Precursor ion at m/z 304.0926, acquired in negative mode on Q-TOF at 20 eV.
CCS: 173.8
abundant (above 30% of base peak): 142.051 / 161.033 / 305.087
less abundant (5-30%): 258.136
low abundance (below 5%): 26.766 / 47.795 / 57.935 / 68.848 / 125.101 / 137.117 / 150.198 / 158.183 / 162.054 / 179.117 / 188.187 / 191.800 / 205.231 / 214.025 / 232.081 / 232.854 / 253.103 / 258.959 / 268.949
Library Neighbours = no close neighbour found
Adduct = [M-H]-
Formula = C12H14F3N3O3
Fragments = 161.033 C6H4F3N2-, 142.051 C6H8NO3-
Rdbe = 6
Smiles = O=C(Nc1ccc(C(F)(F)F)nc1)NC1(CO)CCOC1
